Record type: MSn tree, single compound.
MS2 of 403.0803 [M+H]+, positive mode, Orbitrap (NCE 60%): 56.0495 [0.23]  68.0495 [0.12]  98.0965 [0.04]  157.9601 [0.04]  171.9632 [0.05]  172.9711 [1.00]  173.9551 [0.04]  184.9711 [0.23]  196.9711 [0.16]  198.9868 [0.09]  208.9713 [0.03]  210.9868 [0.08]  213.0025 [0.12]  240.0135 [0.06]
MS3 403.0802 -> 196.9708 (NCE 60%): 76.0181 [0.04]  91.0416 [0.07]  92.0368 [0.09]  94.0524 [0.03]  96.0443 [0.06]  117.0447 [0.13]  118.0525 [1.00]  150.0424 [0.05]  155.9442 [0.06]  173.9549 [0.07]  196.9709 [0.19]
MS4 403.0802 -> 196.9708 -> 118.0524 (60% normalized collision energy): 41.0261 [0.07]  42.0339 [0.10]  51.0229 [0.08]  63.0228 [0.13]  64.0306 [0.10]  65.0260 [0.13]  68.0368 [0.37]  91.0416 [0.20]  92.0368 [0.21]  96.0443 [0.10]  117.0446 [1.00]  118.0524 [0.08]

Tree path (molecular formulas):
C15H24BrN4O2S+ -(C8H18N2O2S)-> C7H6BrN2+ -(Br)-> C7H6N2+
formula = C15H23BrN4O2S
smiles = CC1CCN(S(=O)(=O)N2CCN(c3ccc(Br)cn3)CC2)CC1
name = 1-(5-bromopyridin-2-yl)-4-[(4-methylpiperidin-1-yl)sulfonyl]piperazine
